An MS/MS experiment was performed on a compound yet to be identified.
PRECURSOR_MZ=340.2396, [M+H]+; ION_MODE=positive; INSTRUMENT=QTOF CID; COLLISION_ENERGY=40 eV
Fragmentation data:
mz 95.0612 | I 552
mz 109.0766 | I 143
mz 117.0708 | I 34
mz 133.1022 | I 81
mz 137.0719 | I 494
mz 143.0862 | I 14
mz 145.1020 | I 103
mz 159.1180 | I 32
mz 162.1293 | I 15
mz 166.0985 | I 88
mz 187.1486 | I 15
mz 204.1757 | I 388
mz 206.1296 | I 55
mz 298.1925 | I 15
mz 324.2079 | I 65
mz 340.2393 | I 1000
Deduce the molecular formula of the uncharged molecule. C21H29N3O
Canonical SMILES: CC(C)c1ccc(CC2CCN(C(=O)CCc3cncn3C)C2)cc1
